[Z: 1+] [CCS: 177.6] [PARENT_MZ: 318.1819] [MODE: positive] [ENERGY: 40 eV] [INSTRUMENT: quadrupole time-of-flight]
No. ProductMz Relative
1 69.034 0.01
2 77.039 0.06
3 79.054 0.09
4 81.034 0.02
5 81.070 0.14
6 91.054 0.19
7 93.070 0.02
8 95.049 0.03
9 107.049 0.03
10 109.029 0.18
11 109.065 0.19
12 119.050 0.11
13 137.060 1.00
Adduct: [M+H]+
Formula: C17H23N3O3
Smiles: CC(C)c1ccoc1C(=O)NC(c1nc(C2CC2)no1)C(C)C
